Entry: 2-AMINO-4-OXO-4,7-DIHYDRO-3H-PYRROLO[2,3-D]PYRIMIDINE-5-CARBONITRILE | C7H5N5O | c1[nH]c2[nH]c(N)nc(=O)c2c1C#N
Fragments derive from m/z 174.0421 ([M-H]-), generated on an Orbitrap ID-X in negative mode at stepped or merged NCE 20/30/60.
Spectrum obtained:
mz,intensity
129.0198,19
131.0352,18
157.0147,90
174.0411,100
